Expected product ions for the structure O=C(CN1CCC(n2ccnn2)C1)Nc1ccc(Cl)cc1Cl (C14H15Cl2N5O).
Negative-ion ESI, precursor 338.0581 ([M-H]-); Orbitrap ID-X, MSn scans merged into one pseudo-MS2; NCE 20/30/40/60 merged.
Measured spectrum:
{"masses": [68.0246,159.9717,269.0235,338.0570], "heights": [316,74,30,1000], "assignment": ["","","","C14H14Cl2N5O-"]}
